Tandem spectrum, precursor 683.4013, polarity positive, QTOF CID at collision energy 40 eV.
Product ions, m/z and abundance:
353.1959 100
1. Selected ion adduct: [2M+Na]+
2. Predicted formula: C18H26N4O2
3. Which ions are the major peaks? 353.1959 C18H26N4NaO2+
